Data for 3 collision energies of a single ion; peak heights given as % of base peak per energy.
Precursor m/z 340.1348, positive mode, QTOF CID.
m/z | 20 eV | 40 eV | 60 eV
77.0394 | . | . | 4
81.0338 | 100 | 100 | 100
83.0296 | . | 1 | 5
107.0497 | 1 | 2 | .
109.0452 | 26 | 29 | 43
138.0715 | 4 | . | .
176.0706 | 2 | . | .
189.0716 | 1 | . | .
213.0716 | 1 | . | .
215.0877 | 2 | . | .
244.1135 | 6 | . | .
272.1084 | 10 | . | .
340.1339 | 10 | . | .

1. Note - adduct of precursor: [M+H]+
2. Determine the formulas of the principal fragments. 109.0452 C7H6F+; 81.0338 C5H5O+
3. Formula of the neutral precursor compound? C20H18FNO3
4. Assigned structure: O=C(COc1ccccc1)N(Cc1ccc(F)cc1)Cc1ccco1
